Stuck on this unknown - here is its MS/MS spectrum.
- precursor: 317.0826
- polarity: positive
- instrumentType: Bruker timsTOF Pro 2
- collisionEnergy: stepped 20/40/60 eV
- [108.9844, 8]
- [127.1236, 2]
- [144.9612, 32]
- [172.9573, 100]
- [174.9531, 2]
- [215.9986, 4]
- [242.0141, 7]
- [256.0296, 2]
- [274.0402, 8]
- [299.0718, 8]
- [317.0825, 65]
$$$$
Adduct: [M+H]+
Formula: C14H18Cl2N2O2
Smiles: CC(O)CN1CCN(C(=O)c2ccc(Cl)cc2Cl)CC1
